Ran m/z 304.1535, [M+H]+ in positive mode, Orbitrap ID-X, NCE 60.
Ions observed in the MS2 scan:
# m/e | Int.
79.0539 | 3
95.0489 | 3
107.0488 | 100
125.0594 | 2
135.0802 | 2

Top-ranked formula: C17H21NO4. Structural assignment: c1(O)cc(O)cc(C(O)CNC(C)Cc2ccc(O)cc2)c1. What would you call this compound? fenoterol.
